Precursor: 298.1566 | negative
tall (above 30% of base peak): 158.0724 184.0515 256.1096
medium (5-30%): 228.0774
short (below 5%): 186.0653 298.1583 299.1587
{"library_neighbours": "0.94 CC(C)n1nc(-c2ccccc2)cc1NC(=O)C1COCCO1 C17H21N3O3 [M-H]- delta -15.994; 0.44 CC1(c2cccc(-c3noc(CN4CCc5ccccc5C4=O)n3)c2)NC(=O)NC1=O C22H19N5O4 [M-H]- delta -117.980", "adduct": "[M-H]-", "neutral_mass": "299.1634", "candidate_formulas": "C9H23ClFN7O (+0.7 ppm), C17H21N3O2 (+1.7 ppm), C10H18FN9O (+6.8 ppm), C10H26FN5S2 (+8.4 ppm); 23 CHNOPSFCl formulas within 10 ppm", "formula": "C17H21N3O2", "fragments": "256.1096 C14H14N3O2-; 228.0774 C12H10N3O2-; 184.0515 C10H6N3O-; 158.0724 C9H8N3-", "neutral_losses": "C3H6 (propene) to 256.1096", "smiles": "CC(C)n1nc(-c2ccccc2)cc1NC(=O)C1CCCO1", "instrument": "Bruker timsTOF Pro 2", "collision_energy": "40 eV", "ccs": "180.9"}
